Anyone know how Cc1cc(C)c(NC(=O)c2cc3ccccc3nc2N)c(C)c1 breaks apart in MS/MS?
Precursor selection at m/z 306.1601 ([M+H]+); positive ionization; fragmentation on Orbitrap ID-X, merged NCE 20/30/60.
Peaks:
91.0538 ... 3;
105.0696 ... 7 <C8H9+>;
116.0491 ... 39 <C8H6N+>;
119.0851 ... 5 <C9H11+>;
143.0600 ... 40 <C9H7N2+>;
161.0707 ... 10;
171.0552 ... 90 <C10H7N2O+>;
244.1120 ... 4;
256.0995 ... 5 <C18H12N2+>;
271.1229 ... 4 <C19H15N2+>;
288.1495 ... 24 <C19H18N3+>;
306.1599 ... 100 <C19H20N3O+>
